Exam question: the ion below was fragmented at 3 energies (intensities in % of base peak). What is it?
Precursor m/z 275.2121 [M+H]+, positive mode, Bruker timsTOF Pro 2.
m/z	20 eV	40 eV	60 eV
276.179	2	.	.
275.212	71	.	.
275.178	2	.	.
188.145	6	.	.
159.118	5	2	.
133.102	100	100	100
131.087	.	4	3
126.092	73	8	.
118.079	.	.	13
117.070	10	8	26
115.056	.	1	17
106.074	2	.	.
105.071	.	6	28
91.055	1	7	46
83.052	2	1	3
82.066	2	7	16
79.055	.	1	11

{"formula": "C17H26N2O", "smiles": "Cc1cc(C)c(CNC(=O)CC2CCNCC2)c(C)c1"}
